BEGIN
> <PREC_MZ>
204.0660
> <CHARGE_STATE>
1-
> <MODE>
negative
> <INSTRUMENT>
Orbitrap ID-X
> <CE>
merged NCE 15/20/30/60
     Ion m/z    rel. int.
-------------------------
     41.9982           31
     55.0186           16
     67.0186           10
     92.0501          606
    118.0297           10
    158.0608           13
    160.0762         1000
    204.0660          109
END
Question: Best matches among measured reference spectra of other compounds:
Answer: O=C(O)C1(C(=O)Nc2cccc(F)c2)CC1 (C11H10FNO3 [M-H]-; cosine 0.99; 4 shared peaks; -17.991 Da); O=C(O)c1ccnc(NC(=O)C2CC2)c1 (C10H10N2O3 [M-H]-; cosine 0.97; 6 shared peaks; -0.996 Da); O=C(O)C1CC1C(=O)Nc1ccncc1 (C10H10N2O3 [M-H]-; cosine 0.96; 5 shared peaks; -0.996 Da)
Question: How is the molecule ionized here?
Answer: [M-H]-
Question: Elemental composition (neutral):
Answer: C11H11NO3
Question: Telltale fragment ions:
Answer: 41.9982 = cyanate
Question: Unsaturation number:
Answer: 7
Question: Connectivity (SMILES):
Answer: O=C(O)C1(C(=O)Nc2ccccc2)CC1
